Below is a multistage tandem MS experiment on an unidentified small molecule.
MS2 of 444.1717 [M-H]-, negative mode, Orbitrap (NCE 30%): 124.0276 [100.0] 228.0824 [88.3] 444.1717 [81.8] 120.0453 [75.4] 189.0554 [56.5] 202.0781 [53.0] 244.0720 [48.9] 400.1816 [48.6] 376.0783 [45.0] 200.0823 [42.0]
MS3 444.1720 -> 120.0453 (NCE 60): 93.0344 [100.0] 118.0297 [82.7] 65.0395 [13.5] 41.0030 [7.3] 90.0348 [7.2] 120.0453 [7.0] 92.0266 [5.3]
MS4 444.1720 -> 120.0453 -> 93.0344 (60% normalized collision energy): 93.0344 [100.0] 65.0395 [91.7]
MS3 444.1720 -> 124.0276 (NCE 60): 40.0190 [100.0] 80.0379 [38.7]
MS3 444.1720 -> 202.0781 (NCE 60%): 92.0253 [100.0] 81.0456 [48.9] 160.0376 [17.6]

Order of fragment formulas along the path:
C26H23FN3O3- -(C21H19FNO)-> C5H4N2O2-
C26H23FN3O3- -(C15H14O3)-> C11H9FN3-
What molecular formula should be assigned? C26H24FN3O3
Assigned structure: O=C(O)c1cnc(CN(Cc2ccc(F)cc2)Cc2ccc(OCc3ccccc3)cc2)[nH]1
